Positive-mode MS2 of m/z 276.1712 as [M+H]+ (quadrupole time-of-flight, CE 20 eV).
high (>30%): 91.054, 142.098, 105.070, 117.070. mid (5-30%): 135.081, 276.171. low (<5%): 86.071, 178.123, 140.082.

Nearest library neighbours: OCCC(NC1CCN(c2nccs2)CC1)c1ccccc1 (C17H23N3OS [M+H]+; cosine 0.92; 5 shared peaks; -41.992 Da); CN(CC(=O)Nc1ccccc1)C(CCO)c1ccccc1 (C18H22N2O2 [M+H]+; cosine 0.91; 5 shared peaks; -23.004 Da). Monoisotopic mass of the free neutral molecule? 275.1634. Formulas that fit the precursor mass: C15H21N3O2 (+2.0 ppm), C12H22FN3O3 (-2.2 ppm), C14H26ClNO2 (-4.7 ppm), C10H22ClN7 (+5.1 ppm); 8 CHNOPSFCl formulas within 10 ppm. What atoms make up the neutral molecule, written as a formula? C15H21N3O2. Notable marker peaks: 91.054 = benzyl/tropylium. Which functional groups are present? alcohol, tertiary amine, benzene ring. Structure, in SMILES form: CCc1nc(CN(C)C(CCO)c2ccccc2)no1.
